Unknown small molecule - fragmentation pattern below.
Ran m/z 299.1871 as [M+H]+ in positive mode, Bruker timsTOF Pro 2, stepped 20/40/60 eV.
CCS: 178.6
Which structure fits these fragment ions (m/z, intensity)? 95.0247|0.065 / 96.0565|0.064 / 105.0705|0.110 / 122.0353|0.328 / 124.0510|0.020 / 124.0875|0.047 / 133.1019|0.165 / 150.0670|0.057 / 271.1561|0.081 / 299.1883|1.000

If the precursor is [M+H]+, then M = 299.1871 - 1.0073 = 298.1798 Da.
For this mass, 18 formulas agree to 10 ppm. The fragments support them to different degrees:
C17H22N4O +1.6 ppm, 100%
C14H23FN4O2 -2.3 ppm, 91%
C10H19FN10 +6.7 ppm, 41%
C14H26N4OS -9.8 ppm, 91%
The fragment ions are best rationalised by C17H22N4O (delta +1.6 ppm, RDBE 9).
So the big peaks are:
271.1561 C15H19N4O+, loss of ethylene (C2H4)
150.0670 C7H8N3O+, loss of C10H15N
133.1019 C10H13+, loss of C7H10N4O
122.0353 C5H4N3O+, loss of C12H19N
105.0705 C8H9+, loss of C9H14N4O
96.0565 C4H6N3+, loss of C13H17NO
95.0247 C4H3N2O+, loss of C13H20N2
Structural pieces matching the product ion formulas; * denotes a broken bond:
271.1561 *c1ccc(CCNC(=O)c2cnn3c2NCCC3)cc1
150.0670 *C(=O)c1cnn2c1NCCC2
133.1019 *CCc1ccc(CC)cc1
105.0705 *c1ccc(CC)cc1
Compound: CCc1ccc(CCNC(=O)c2cnn3c2NCCC3)cc1; Formula: C17H22N4O
